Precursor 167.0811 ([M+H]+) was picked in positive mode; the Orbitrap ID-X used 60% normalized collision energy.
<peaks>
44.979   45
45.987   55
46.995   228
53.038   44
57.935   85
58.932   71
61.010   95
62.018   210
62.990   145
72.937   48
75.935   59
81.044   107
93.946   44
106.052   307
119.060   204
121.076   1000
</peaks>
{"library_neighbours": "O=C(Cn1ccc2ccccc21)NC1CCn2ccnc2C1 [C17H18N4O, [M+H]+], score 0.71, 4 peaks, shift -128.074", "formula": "C8H10N2O2", "precursor_ion": "C8H11N2O2+", "fragments": "121.076 C7H9N2+, 119.060 C7H7N2+, 106.052 C6H6N2+, 81.044 C4H5N2+, 53.038 C4H5+", "smiles": "O=C(O)C1CCCn2ccnc21"}
